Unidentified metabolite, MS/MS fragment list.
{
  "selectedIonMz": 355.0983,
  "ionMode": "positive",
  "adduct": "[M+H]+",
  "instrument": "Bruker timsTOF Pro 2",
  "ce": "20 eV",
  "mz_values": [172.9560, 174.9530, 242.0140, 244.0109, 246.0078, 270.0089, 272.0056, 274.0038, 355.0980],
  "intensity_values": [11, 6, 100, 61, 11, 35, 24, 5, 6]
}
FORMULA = C17H20Cl2N2O2
SMILES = C1(NC(=O)C2CCCN2C(=O)c2cc(Cl)ccc2Cl)CCCC1
